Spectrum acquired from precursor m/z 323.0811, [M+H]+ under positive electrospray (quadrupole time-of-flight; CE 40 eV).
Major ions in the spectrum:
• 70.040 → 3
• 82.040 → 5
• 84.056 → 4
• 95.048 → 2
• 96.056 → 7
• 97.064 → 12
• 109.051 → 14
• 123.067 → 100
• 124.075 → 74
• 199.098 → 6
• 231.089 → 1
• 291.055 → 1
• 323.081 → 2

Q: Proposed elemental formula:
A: C13H14N4O4S
Q: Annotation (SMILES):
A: COC(=O)c1cccc(S(=O)(=O)N2CCCn3ncnc32)c1
Q: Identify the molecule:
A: methyl 3-{4H,5H,6H,7H-[1,2,4]triazolo[1,5-a]pyrimidine-4-sulfonyl}benzoate
